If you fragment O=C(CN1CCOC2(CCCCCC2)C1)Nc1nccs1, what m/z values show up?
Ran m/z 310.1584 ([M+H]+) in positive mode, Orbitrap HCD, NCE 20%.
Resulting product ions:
WEAK: 156.0226
MEDIUM: 210.1491,209.1111,202.0647,184.0541,182.1542,101.0168
STRONG: 310.1589
